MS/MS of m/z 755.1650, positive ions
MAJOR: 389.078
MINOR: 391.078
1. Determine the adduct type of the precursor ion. [2M+Na]+
2. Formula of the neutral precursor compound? C16H18N2O6S
3. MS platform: Bruker timsTOF Pro 2
4. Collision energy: 20/40/60 eV combined
5. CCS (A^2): 248.2
